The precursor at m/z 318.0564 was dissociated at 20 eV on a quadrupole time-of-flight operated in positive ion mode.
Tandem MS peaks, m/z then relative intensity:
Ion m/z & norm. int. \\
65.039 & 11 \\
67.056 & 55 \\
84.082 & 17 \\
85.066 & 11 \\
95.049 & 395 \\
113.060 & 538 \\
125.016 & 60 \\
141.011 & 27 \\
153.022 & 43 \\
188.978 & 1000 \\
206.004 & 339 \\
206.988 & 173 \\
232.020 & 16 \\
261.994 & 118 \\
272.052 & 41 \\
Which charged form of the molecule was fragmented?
[M+H]+
Best-fit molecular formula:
C13H16ClNO4S
Enter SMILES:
C=C(C)CC(NS(=O)(=O)c1ccc(C)cc1Cl)C(=O)O
Best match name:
2-(2-chloro-4-methylbenzenesulfonamido)-4-methylpent-4-enoic acid
